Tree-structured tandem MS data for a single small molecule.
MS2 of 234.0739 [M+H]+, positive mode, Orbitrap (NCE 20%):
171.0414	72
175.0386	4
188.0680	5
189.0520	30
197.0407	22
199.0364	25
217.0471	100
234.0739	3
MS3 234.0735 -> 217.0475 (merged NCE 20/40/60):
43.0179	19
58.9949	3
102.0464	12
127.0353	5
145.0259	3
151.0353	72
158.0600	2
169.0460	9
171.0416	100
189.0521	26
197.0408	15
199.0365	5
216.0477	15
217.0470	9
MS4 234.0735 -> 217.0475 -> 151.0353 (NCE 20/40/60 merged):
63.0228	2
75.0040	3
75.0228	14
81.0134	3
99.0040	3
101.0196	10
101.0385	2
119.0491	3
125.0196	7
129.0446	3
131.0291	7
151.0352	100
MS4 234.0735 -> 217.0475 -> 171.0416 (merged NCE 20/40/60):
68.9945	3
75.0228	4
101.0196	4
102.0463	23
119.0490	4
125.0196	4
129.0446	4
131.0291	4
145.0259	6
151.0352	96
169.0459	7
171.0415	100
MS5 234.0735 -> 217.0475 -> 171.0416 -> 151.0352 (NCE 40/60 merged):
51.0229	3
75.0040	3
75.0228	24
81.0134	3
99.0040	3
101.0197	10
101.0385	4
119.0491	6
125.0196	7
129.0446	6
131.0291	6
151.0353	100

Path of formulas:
C10H11F3NO2+ -(H3N)-> C10H8F3O2+ -(CH3FO2)-> C9H5F2+
C10H11F3NO2+ -(H3N)-> C10H8F3O2+ -(CH2O2)-> C9H6F3+ -(FH)-> C9H5F2+
Question: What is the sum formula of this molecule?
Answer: C10H10F3NO2
Question: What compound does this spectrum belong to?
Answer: 2-amino-2-[3-(trifluoromethyl)phenyl]propanoic acid
Question: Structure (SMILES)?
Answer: CC(N)(C(=O)O)c1cccc(C(F)(F)F)c1
